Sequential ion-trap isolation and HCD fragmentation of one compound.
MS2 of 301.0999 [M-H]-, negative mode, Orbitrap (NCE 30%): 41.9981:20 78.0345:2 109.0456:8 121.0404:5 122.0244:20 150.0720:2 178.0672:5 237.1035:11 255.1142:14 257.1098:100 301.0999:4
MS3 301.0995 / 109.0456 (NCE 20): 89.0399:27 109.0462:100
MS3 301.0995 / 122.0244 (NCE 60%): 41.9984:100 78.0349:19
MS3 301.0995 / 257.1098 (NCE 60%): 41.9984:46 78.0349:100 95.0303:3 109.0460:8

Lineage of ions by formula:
C16H14FN2O3-, minus C9H8N2O3 gives C7H6F-
C16H14FN2O3-, minus C10H10FNO gives C6H4NO2-
C16H14FN2O3-, minus CO2 gives C15H14FN2O-
What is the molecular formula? C16H15FN2O3. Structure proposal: c1(CCCNC(=O)c2ccnc(C(=O)O)c2)cccc(F)c1.
